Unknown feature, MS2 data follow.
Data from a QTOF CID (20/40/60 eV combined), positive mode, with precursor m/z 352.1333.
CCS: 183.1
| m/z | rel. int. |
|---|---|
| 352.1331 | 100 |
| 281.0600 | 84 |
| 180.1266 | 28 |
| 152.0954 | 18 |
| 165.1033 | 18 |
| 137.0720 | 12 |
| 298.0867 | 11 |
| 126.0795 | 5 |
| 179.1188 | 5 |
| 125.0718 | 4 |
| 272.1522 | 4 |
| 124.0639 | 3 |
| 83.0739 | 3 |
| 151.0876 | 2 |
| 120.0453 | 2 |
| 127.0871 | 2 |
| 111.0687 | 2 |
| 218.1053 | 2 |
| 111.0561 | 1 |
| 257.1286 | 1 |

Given [M+H]+, one obtains M = 352.1333 - 1.0073 = 351.1260 Da.
Elemental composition C16H21N3O4S (+2.1 ppm, RDBE 8), picked from 75 formulas within 10 ppm.
Subformula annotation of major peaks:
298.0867 C12H16N3O4S+, loss of C4H6
281.0600 C12H13N2O4S+, loss of C4H9N
126.0795 C6H10N2O+, loss of C10H12NO3S
125.0718 C6H9N2O+, loss of C10H13NO3S
Fragmentation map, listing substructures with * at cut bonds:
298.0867 *NS(=O)(=O)c1ccccc1OCc1nnc(C(C)C)o1
281.0600 *S(=O)(=O)c1ccccc1OCc1nnc(C(C)C)o1
126.0795 *Cc1nnc(C(C)C)o1
125.0718 *Cc1nnc(C(C)C)o1
Best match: N-(cyclopropylmethyl)-2-{[5-(propan-2-yl)-1,3,4-oxadiazol-2-yl]methoxy}benzene-1-sulfonamide (C16H21N3O4S), SMILES C(C)(C)c1nnc(COc2ccccc2S(=O)(=O)NCC2CC2)o1
